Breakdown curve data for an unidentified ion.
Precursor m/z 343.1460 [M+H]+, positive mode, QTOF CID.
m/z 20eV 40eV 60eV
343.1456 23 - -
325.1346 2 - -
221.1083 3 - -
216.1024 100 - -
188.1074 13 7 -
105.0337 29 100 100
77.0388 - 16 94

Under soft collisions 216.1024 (C13H14NO2+) leads; under hard collisions 105.0337 (C7H5O+) leads.
Question: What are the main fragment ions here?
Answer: 216.1024 C13H14NO2+, 188.1074 C12H14NO+, 105.0337 C7H5O+, 77.0388 C6H5+
Question: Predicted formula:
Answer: C19H19FN2O3
Question: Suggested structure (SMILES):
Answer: O=C(Nc1ccc(O)cc1F)C1CCCN(C(=O)c2ccccc2)C1
